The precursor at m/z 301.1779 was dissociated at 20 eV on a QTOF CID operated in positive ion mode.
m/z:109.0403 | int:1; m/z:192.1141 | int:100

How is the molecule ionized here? [M+H]+
Which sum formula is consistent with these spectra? C15H20N6O
What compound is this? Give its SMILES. C1CCN(C(=O)c2cc(C)n[nH]2)C1Cn1cc(C2CC2)nn1
